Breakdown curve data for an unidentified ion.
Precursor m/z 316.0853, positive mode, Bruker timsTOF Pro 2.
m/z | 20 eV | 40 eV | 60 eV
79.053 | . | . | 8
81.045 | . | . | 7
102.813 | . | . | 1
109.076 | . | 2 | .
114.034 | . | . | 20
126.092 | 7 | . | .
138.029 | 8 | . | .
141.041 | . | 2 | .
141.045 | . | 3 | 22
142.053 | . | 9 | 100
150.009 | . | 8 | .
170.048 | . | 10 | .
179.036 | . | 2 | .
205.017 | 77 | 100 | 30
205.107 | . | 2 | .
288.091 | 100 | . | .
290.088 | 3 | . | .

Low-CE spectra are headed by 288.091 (C15H15ClN3O+); high-CE spectra are headed by 142.053 (C9H6N2+).
Precursor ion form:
[M+H-NH3]+
Which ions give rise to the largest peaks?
288.091 C15H15ClN3O+, 205.017 C10H6ClN2O+, 142.053 C9H6N2+, 141.045 C9H5N2+
What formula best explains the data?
C16H17ClN4O2
Annotation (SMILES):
NC(=O)C1(NC(=O)c2ccn(-c3ccc(Cl)cc3)n2)CCCC1
What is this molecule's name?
N-(1-carbamoylcyclopentyl)-1-(4-chlorophenyl)-1H-pyrazole-3-carboxamide
